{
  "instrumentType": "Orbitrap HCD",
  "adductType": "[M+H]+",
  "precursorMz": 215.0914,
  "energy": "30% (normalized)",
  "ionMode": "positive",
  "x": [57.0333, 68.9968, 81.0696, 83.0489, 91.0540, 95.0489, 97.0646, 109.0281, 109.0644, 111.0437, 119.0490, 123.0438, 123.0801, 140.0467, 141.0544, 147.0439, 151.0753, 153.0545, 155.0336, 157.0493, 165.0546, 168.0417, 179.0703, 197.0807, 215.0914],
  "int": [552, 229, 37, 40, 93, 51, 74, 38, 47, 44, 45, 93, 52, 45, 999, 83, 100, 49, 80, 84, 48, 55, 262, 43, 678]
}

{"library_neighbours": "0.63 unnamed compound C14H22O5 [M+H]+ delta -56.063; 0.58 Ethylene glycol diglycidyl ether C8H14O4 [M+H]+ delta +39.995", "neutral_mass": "214.0841", "candidate_formulas": "C10H14O5 (0.0 ppm), C6H10F4N4 (-0.2 ppm), C11H18S2 (-4.1 ppm); 5 CHNOPSFCl formulas within 5 ppm", "formula": "C10H14O5", "precursor_ion": "C10H15O5+", "neutral_losses": "H4O2 (two waters) to 179.0703", "rdbe": "4", "class": "Pyrans / Pyranones and derivatives", "np_class": "Polyketides > Cyclic polyketides > 2-pyrone derivatives", "smiles": "CCC(O)c1oc(=O)cc(OC)c1CO", "name": "(-)-annularin C"}
